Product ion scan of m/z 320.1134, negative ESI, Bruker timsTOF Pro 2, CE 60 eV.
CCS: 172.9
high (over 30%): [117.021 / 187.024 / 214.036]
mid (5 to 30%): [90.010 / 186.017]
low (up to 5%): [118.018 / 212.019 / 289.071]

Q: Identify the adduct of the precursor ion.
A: [M-H]-
Q: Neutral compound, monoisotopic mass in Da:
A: 321.1201
Q: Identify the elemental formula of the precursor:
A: C15H13F3N5-
Q: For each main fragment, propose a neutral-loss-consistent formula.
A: 289.071 C14H8F3N4-; 214.036 C7H3F3N5-; 187.024 C6H2F3N4-; 117.021 C5HN4-
Q: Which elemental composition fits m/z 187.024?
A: C6H2F3N4-
Q: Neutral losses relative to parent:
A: CH5N (methylamine) to 289.071
Q: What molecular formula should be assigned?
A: C15H14F3N5
Q: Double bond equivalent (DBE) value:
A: 10
Q: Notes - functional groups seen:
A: benzene ring, imidazole, pyrimidine, trifluoromethyl
Q: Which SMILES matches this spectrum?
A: Cc1ccc(CN(C)c2nc(C(F)(F)F)nc3[nH]cnc23)cc1
